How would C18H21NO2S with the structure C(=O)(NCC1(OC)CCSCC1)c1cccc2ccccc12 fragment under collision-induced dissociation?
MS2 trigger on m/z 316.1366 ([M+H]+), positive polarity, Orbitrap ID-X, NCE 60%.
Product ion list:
masses = [79.0544,85.0108,95.0494,113.0423,127.0550,145.0654,155.0497]
heights = [0.20,0.04,0.02,0.21,0.02,0.31,1.00]
